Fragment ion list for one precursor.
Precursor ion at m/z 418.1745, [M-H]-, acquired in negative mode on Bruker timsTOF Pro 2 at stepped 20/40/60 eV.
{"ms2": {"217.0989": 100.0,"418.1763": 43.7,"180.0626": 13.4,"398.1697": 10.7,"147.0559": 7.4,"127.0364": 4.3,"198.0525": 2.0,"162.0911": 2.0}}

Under [M-H]-, neutral M equals 418.1745 + 1.0073 = 419.1818 Da.
Of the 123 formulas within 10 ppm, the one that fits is C22H24F3N3O2 (-0.7 ppm, RDBE 11).
The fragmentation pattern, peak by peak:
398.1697 C22H22F2N3O2-, loss of hydrogen fluoride (FH)
217.0989 C12H13N2O2-, loss of C10H10F3N
180.0626 C10H8F2N-, loss of C12H15FN2O2
147.0559 C8H7N2O-, loss of C14H16F3NO
127.0364 C7H5F2-, loss of C15H18FN3O2
Bond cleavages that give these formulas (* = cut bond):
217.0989 *C(=O)NCc1cccc(NC(=O)C(C)C)c1
All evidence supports C22H24F3N3O2 with the connectivity CC(C)C(=O)Nc1cccc(CNC(=O)N2CCc3cccc(C(F)(F)F)c3C2)c1.
